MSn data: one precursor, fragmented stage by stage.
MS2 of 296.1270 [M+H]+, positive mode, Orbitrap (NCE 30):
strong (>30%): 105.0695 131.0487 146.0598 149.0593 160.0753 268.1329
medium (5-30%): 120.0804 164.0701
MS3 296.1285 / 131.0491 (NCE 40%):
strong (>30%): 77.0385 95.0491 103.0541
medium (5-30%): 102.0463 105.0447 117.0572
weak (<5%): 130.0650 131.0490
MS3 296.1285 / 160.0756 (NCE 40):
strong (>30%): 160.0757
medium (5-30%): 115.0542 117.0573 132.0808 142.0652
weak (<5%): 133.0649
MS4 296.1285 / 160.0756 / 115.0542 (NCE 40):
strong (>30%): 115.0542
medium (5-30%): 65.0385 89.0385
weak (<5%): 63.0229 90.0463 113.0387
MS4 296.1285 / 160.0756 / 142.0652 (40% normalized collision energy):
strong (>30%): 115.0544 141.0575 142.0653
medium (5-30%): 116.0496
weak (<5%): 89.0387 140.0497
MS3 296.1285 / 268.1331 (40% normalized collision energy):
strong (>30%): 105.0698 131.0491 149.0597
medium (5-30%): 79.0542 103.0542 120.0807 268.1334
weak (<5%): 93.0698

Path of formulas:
C18H18NO3+, minus C9H11NO2 gives C9H7O+
C18H18NO3+, minus C8H8O2 gives C10H10NO+, minus CH3NO gives C9H7+
C18H18NO3+, minus C8H8O2 gives C10H10NO+, minus H2O gives C10H8N+
C18H18NO3+, minus CO gives C17H18NO2+
FORMULA	C18H17NO3
SMILES	O=C(O)c1ccc(CCNC(=O)C2Cc3ccccc32)cc1
